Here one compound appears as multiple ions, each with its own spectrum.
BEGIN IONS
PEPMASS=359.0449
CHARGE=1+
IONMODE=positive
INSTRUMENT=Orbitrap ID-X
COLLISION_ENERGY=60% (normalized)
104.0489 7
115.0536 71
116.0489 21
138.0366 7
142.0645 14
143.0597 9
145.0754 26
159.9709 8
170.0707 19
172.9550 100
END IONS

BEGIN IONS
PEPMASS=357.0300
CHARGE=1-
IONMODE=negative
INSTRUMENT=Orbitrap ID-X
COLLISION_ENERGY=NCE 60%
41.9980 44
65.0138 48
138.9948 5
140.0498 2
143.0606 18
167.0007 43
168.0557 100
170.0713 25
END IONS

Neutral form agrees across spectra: 358.0376 from 359.0449 as [M+H]+, 358.0373 from 357.0300 as [M-H]-.
What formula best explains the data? C17H12Cl2N4O. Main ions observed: from the [M-H]- precursor, 170.0713 C10H8N3-, 168.0557 C10H6N3-, 143.0606 C9H7N2-, 65.0138 C3HN2-, 41.9980 CNO-. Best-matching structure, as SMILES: c1ccccc1-c1[nH]ncc1C=NNC(=O)c1ccc(Cl)cc1Cl. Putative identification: 2,4-dichloro-N'-[(3-phenyl-1H-pyrazol-4-yl)methylene]benzohydrazide.
